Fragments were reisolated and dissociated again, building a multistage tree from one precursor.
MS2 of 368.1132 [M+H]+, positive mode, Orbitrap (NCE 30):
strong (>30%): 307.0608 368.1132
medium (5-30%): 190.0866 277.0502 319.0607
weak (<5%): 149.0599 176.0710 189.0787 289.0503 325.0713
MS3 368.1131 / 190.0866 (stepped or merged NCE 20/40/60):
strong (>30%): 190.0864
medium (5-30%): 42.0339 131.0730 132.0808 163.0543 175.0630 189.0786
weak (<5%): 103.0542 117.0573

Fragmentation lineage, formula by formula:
C20H18NO6+, minus C9H6O4 gives C11H12NO2+
{"formula": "C20H17NO6", "smiles": "C1(C2OC(=O)c3c2ccc2c3OCO2)c2cc3c(cc2CCN1C)OCO3", "name": "bicuculline"}
